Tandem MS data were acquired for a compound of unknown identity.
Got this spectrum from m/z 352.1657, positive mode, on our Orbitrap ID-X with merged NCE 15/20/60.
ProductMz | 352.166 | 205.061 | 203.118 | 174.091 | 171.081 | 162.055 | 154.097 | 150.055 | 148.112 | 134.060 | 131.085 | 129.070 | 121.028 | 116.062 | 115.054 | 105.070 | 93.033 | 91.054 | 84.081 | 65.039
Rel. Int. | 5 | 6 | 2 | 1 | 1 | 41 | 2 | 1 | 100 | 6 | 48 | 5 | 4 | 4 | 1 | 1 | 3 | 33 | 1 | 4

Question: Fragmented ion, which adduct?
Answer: [M+H]+
Question: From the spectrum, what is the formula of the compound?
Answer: C20H21N3O3
Question: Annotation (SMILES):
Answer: Cn1c(=O)oc2ccc(CNC(=O)NCC3CC3c3ccccc3)cc21
